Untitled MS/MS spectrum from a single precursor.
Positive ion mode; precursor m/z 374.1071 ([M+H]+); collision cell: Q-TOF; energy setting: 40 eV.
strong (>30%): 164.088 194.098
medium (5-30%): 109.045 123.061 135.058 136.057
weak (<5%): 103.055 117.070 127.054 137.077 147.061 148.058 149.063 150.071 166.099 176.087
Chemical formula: C19H17ClFN3O2
SMILES: Fc1cccc(C2CN(Cc3nc(-c4cccc(Cl)c4)no3)CCO2)c1
